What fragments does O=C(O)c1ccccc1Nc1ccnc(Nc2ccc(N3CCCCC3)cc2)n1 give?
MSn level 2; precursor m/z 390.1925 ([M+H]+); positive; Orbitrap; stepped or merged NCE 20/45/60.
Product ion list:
120.0444	0.08
160.1121	0.43
161.1199	0.27
175.1231	0.16
176.1309	0.12
345.1709	0.12
372.1816	0.62
390.1917	1.00
